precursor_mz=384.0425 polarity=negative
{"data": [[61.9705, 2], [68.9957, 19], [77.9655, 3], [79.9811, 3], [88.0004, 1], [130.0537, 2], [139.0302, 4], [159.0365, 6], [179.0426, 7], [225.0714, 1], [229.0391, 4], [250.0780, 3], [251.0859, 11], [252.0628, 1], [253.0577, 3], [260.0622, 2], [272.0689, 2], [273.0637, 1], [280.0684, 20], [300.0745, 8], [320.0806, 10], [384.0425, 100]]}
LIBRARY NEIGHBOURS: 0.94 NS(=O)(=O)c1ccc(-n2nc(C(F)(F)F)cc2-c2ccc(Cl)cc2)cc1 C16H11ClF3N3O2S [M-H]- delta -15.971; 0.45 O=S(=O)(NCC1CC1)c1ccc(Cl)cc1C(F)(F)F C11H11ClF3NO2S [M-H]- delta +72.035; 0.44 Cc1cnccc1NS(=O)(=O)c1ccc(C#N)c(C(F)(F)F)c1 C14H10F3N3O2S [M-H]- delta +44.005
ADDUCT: [M-H]-
CANDIDATE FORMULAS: C17H12F4NO3P (+1.8 ppm), C16H9ClFN7O2 (+1.9 ppm), C16H11F4N3O2S (-2.7 ppm); 95 CHNOPSFCl formulas within 5 ppm
FORMULA: C16H11F4N3O2S
FRAGMENTS: 229.0391 C10H5F4N2-; 159.0365 C9H4FN2-; 139.0302 C9H3N2-; 77.9655 NO2S-; 68.9957 CF3-
SMILES: NS(=O)(=O)c1ccc(-n2nc(C(F)(F)F)cc2-c2ccc(F)cc2)cc1
NAME: Mavacoxib
INSTRUMENT: Orbitrap ID-X, MSn scans merged into one pseudo-MS2
COLLISION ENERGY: stepped or merged NCE 20/40/45/60
